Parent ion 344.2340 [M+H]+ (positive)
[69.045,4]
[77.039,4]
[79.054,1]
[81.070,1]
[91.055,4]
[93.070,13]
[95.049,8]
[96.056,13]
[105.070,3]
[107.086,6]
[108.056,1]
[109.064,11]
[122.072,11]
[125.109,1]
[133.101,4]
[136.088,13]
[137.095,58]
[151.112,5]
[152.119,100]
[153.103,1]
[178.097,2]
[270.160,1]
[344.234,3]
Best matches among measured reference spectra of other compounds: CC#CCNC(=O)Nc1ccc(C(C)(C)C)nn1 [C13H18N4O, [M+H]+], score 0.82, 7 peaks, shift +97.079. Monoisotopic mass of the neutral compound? 343.2260. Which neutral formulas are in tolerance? C20H29N3O2 (+2.2 ppm), C17H33ClF3N (+4.0 ppm), C14H31F2N3O4 (-4.5 ppm), C15H30ClN7 (+4.7 ppm); 21 CHNOPSFCl formulas within 10 ppm. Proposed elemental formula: C20H29N3O2. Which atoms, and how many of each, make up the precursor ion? C20H30N3O2+. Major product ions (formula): 152.119 C8H14N3+; 137.095 C9H13O+; 96.056 C4H6N3+. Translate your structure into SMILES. CC(C)(C)c1ncc(NC(=O)CC23CC4CC(CC(O)(C4)C2)C3)cn1. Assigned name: N-(2-tert-butylpyrimidin-5-yl)-2-(3-hydroxyadamantan-1-yl)acetamide. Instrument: Bruker timsTOF Pro 2. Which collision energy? 60 eV. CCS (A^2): 195.9.
